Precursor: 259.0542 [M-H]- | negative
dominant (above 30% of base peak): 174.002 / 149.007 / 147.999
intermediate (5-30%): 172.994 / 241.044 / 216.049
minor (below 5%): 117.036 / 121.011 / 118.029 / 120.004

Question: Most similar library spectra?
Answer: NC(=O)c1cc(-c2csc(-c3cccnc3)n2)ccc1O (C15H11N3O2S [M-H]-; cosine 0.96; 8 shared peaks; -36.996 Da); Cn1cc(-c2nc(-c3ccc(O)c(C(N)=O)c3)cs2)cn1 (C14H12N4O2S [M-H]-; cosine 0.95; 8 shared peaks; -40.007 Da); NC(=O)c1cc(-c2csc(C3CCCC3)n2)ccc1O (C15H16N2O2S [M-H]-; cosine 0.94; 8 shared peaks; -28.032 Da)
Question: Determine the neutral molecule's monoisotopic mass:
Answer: 260.0619
Question: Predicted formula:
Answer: C13H12N2O2S
Question: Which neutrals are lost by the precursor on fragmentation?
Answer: H2O (water) to 241.044; CHNO (isocyanic acid) to 216.049
Question: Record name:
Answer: 5-(2-cyclopropyl-1,3-thiazol-4-yl)-2-hydroxybenzamide
Question: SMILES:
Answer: NC(=O)c1cc(-c2csc(C3CC3)n2)ccc1O
Question: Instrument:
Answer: Bruker timsTOF Pro 2
Question: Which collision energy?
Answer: 40 eV
Question: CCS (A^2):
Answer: 163.0
